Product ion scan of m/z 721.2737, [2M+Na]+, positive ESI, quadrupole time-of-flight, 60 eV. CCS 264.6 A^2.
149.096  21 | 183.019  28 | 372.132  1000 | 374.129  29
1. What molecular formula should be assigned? C20H19N3O3
2. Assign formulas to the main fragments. 372.132 C20H19N3NaO3+
3. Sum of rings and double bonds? 13
4. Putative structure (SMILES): COC(=O)CN(Cc1ccccc1C)C(=O)c1cnc2ccccc2n1
